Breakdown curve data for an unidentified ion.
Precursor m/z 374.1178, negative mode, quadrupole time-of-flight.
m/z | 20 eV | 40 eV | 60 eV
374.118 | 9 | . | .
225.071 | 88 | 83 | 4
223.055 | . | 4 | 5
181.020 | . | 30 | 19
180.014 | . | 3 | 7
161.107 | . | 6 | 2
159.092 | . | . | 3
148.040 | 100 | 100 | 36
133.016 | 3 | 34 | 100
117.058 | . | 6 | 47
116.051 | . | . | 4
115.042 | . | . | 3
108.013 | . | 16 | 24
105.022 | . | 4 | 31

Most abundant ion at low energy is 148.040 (C8H6NO2-); at high energy it is 133.016 (C7H3NO2-).
Question: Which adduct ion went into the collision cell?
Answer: [M-H]-
Question: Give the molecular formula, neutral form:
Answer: C18H21N3O4S
Question: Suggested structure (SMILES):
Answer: CCNS(=O)(=O)c1ccc2c(c1)N(C(=O)Cc1ccc(OC)cn1)CC2
